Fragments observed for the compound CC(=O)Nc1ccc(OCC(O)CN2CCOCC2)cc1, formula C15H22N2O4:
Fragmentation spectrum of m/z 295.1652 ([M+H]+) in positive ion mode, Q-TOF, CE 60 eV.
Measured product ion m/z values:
133.0530 3 C8H7NO+
130.0656 3 C9H8N+
128.1077 19 C7H14NO+
126.0913 7 C7H12NO+
122.0601 10 C7H8NO+
120.0813 14 C8H10N+
109.0523 4 C6H7NO+
108.0450 14 C6H6NO+
103.0543 9 C8H7+
100.0761 100 C5H10NO+
98.0967 3 C6H12N+
94.0652 23 C6H8N+
93.0576 6 C6H7N+
92.0494 17 C6H6N+
86.0603 19 C4H8NO+
82.0653 4 C5H8N+
80.0497 10 C5H6N+
77.0387 28 C6H5+
72.0814 4 C4H10N+
70.0657 5 C4H8N+
